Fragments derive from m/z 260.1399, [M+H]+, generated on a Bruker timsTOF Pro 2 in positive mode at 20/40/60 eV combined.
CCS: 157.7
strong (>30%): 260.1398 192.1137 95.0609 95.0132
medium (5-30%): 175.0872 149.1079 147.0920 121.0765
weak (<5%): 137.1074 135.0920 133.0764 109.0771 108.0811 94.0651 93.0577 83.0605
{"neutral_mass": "259.1321", "formula": "C14H17N3O2", "rdbe": "8", "smiles": "Cc1cc(C2CCCN(C(=O)c3ccco3)C2)n[nH]1"}
